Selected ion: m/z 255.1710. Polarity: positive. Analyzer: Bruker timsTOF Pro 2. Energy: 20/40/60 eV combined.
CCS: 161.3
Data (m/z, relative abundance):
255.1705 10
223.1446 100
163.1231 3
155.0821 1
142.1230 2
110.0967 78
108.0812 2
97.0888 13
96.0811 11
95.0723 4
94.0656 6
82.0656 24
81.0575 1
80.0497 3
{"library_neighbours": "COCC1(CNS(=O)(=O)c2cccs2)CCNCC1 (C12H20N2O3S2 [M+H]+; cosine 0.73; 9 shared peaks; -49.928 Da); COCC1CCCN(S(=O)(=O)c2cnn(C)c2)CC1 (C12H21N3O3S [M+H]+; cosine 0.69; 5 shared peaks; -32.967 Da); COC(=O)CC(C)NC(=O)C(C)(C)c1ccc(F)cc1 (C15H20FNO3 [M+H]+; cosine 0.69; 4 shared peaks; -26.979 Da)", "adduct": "[M+H]+", "formula": "C13H22N2O3", "fragments": "223.1446 C12H19N2O2+; 110.0967 C7H12N+; 97.0888 C6H11N+; 96.0811 C6H10N+; 82.0656 C5H8N+", "smiles": "COCc1cc(CN2CCCC(C)(OC)C2)no1"}
